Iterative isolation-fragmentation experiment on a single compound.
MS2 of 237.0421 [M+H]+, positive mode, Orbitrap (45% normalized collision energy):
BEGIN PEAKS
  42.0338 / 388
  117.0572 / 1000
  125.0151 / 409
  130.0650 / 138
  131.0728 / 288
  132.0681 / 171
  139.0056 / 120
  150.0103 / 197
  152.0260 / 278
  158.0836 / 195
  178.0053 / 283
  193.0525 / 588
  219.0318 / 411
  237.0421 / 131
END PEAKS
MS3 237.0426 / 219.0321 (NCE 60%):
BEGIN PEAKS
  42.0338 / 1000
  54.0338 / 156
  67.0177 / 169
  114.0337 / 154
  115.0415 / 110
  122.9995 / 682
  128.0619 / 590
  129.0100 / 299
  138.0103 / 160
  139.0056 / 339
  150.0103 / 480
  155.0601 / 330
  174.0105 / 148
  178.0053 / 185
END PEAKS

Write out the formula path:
C11H10ClN2O2+, minus H2O gives C11H8ClN2O+
1. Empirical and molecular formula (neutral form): C11H9ClN2O2
2. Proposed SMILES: Cc1nn(-c2ccc(Cl)cc2)cc1C(=O)O
3. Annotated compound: 1-(4-chlorophenyl)-3-methyl-1H-pyrazole-4-carboxylic acid
